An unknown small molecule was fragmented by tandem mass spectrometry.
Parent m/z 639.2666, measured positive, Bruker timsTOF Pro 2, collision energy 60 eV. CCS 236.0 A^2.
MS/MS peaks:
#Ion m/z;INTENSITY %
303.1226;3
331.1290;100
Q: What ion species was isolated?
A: [2M+Na]+
Q: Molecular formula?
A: C16H16N6O
Q: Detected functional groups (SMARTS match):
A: nitrile, benzene ring, pyrimidine
Q: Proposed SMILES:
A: CC(C)(C#N)CCn1cnc2c(nnn2-c2ccccc2)c1=O
